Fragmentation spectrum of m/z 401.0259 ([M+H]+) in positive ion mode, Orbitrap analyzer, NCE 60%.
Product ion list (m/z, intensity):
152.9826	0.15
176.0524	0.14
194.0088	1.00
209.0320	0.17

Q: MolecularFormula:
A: C16H14F2N2O2S3
Q: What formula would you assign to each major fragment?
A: 194.0088 C9H8NS2+
Q: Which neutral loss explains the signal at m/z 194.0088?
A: C7H7F2NO2S
Q: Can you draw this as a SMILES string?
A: CCc1nc(-c2cc(S(=O)(=O)Nc3ccc(F)cc3F)c(C)s2)cs1
